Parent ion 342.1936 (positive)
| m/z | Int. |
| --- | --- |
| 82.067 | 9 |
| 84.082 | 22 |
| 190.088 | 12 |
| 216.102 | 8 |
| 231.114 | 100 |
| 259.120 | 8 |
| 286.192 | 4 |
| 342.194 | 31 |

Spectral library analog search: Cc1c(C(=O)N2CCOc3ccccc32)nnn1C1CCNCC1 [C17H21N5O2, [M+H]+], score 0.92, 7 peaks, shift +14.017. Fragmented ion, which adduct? [M+H]+. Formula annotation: C18H23N5O2. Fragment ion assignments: 259.120 C13H15N4O2+; 84.082 C5H10N+; 82.067 C5H8N+. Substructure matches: amide, secondary amine, benzene ring, piperidine. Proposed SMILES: Cc1ccc2c(c1)OCCN2C(=O)c1nnn(C2CCNCC2)c1C. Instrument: Bruker timsTOF Pro 2. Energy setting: 20 eV. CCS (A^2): 190.3.
